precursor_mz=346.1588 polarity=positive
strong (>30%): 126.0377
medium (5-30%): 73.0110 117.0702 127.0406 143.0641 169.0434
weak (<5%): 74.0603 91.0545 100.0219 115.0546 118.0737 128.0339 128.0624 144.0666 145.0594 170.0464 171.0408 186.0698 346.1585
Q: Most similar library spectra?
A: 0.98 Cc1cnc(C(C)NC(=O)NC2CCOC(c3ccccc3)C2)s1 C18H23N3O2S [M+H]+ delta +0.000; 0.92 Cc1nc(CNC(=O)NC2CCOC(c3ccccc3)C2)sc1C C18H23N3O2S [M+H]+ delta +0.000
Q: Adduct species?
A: [M+H]+
Q: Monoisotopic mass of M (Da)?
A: 345.1511
Q: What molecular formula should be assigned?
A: C18H23N3O2S
Q: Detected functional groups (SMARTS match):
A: urea; benzene ring; thiazole
Q: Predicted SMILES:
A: Cc1csc(C(C)NC(=O)NC2CCOC(c3ccccc3)C2)n1
Q: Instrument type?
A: Bruker timsTOF Pro 2
Q: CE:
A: stepped 20/40/60 eV
Q: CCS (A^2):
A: 188.4
